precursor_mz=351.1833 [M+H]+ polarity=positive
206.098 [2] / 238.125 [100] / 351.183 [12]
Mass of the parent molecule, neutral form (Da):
350.1754
Which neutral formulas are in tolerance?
C19H27ClN2O2 (-0.2 ppm), C17H23FN4O3 (+1.7 ppm), C11H24FN8O2P (+4.7 ppm), C17H26ClF3N2 (+6.7 ppm); 46 CHNOPSFCl formulas within 10 ppm
Which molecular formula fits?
C17H23FN4O3
2D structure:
CCn1c(C2CC(OC)CN2CCOc2ccc(F)cc2)n[nH]c1=O
Which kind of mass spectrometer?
Bruker timsTOF Pro 2
Collision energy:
20 eV
CCS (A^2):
183.3
